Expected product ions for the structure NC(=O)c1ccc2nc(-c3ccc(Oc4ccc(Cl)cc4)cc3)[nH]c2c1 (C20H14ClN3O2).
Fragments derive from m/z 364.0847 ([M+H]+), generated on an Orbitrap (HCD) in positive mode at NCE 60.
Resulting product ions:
#mz,Relative,ion
65.0385,0.06,C5H5+
92.0494,0.24,
182.0840,0.03,C12H10N2+
192.0685,0.03,C13H8N2+
193.0762,0.17,C13H9N2+
194.0840,1.00,C13H10N2+
211.0870,0.03,C13H11N2O+
221.0713,0.87,C14H9N2O+
225.0901,0.06,
226.0743,0.03,
236.0824,0.09,C14H10N3O+
237.0901,0.71,
319.0637,0.10,C19H12ClN2O+
321.0793,0.26,C19H14ClN2O+
364.0850,0.23,C20H15ClN3O2+
